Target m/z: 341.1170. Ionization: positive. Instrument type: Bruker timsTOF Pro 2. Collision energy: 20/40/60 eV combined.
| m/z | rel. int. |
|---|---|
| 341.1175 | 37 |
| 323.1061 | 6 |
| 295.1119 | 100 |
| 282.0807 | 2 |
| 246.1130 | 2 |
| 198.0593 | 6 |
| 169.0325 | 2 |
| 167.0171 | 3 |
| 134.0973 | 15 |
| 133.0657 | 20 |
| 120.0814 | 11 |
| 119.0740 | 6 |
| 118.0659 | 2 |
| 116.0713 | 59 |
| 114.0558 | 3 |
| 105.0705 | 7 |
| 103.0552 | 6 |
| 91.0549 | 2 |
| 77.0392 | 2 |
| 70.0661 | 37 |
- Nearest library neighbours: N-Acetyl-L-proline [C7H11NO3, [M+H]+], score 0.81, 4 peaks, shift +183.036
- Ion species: [M+H]+
- Which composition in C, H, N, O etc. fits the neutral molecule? C15H20N2O5S
- Formula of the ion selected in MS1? C15H21N2O5S+
- Losses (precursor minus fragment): CH2O2 (formic acid (or H2O + CO)) to 295.1119
- 2D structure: CNS(=O)(=O)c1ccc(CCC(=O)N2CCCC2C(=O)O)cc1
